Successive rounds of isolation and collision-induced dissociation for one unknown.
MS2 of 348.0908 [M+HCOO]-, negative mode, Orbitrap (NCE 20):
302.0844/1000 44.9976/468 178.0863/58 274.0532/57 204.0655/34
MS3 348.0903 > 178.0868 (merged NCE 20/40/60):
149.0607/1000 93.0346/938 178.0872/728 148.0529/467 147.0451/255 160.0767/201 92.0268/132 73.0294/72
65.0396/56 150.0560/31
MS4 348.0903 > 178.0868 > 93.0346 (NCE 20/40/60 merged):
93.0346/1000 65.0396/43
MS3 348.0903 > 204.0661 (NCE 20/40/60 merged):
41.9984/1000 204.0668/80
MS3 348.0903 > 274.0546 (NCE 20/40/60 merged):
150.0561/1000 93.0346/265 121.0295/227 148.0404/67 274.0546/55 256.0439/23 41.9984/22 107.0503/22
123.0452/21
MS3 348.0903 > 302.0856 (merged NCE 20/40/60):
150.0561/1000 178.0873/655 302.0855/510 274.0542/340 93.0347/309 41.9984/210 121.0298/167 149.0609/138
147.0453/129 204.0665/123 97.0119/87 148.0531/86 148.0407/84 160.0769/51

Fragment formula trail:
C17H18NO5S- -(C7H6O3S)-> C10H12NO2- -(C4H7NO)-> C6H5O-
C17H18NO5S- -(C6H8O2S)-> C11H10NO3-
C17H18NO5S- -(C3H6O2)-> C14H12NO3S-
C17H18NO5S- -(CH2O2)-> C16H16NO3S-
Based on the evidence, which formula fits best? C16H17NO3S. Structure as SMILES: O=C(Cc1cccs1)NCC1(O)CCOc2ccccc21.
